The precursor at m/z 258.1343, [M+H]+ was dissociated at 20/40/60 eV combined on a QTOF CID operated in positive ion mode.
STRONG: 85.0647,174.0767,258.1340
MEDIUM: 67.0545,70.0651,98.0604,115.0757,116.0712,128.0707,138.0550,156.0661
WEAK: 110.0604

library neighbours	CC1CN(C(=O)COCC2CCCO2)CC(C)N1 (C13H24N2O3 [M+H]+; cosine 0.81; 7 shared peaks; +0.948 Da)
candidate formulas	C13H15N5O (-2.5 ppm), C12H19NO5 (+2.7 ppm), C7H20ClN5O3 (+6.1 ppm), C13H20FNOS (+8.0 ppm), C12H20ClN3O (-9.6 ppm); 11 CHNOPSFCl formulas within 10 ppm
formula	C12H19NO5
fragments	174.0767 C7H12NO4+, 128.0707 C6H10NO2+, 85.0647 C5H9O+
groups	carboxylic acid; amide; pyrrolidine
smiles	O=C(O)C1CCN(C(=O)COCC2CCCO2)C1
